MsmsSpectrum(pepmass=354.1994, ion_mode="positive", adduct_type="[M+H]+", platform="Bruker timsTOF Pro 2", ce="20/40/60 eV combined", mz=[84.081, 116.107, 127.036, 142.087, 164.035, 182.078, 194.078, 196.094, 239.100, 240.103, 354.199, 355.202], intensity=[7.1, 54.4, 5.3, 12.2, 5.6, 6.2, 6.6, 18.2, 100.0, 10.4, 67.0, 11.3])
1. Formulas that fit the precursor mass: C18H25F2N3O2 (+1.8 ppm), C10H24FN9O4 (-4.0 ppm), C14H32N3O3PS (+5.4 ppm), C12H28ClN7O3 (-5.9 ppm), C13H23F4N7 (-8.4 ppm); 36 CHNOPSFCl formulas within 10 ppm
2. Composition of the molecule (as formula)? C18H25F2N3O2
3. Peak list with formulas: 239.100 C12H13F2N2O+; 196.094 C11H12F2N+; 194.078 C11H10F2N+; 182.078 C10H10F2N+; 142.087 C7H12NO2+; 127.036 C7H5F2+; 116.107 C6H14NO+; 84.081 C5H10N+
4. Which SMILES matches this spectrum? N1(C)CCC(NC(=O)N2CCC(COC)C2)C1c1ccc(F)c(F)c1
